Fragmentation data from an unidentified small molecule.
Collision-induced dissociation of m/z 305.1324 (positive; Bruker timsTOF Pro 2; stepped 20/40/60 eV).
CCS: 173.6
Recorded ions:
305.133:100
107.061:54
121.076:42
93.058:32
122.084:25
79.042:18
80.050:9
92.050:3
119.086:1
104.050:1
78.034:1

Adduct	[M+H]+
Precursor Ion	C16H21N2O2S+
Formula	C16H20N2O2S
Rdbe	8
Smiles	Cc1cc(C)c(S(=O)(=O)N(C)Cc2cccnc2)c(C)c1
